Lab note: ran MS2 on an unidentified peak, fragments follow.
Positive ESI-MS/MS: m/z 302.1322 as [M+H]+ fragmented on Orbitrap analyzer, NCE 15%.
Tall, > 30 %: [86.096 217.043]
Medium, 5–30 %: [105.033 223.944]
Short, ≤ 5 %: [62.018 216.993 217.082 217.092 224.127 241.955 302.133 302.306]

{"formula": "C16H19N3OS", "groups": "amide; tertiary amine; benzene ring; piperidine; thiazole", "smiles": "O=C(Nc1ncc(CN2CCCCC2)s1)c1ccccc1", "name": "N-[5-(piperidin-1-ylmethyl)-1,3-thiazol-2-yl]benzamide"}
